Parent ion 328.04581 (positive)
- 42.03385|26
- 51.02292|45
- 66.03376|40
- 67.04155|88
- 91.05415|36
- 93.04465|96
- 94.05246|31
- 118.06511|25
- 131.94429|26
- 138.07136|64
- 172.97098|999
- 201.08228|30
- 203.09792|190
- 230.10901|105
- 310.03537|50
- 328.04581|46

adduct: [M+H]+
formula: C13H15BrFN3O
diagnostic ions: 91.05415 = benzyl/tropylium
smiles: Cn1ncc(Br)c1CNCC(O)c1ccccc1F
instrument: Orbitrap ID-X, MSn scans merged into one pseudo-MS2
collision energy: merged NCE 15/20/40/60
